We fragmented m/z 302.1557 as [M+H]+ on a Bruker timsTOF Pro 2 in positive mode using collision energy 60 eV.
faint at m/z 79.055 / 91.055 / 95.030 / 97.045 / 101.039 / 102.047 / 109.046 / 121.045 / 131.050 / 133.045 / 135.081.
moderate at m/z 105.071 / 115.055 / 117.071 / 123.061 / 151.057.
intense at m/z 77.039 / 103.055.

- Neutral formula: C18H20FNO2
- Which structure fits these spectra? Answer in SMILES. CC(NC1CCOc2c(F)cccc21)c1cccc(CO)c1
